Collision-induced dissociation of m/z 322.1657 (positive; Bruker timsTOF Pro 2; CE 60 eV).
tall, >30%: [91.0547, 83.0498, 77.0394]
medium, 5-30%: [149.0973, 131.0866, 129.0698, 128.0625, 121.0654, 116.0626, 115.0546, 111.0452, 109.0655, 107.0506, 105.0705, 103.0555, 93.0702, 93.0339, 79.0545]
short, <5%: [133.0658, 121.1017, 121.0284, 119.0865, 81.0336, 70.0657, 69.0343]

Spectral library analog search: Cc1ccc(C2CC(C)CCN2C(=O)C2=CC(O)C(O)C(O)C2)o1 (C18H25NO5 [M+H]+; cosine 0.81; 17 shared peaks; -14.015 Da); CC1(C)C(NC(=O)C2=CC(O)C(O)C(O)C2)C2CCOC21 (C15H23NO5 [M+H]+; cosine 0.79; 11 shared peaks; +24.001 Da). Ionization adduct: [M+H]+. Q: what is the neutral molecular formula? C17H23NO5. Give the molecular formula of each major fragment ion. 93.0702 C7H9+; 91.0547 C7H7+; 83.0498 C5H7O+; 79.0545 C6H7+; 77.0394 C6H5+. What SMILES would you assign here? OC1C=C(C(=O)N2CCCC2c2ccc(CC)o2)CC(O)C1O.
